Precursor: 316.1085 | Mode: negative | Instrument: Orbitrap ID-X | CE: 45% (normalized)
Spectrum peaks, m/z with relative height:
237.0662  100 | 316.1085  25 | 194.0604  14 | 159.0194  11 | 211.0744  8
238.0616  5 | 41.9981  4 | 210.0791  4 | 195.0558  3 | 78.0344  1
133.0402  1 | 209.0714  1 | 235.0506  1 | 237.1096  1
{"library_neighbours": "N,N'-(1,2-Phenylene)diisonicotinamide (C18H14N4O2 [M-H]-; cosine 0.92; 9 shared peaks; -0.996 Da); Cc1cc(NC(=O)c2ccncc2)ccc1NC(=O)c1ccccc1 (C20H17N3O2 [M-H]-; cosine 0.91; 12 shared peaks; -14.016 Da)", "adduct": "[M-H]-", "formula": "C19H15N3O2", "diagnostic_ions": "41.9981 = cyanate", "smiles": "c1ccc(C(=O)Nc2ccc(NC(=O)c3cccnc3)cc2)cc1"}
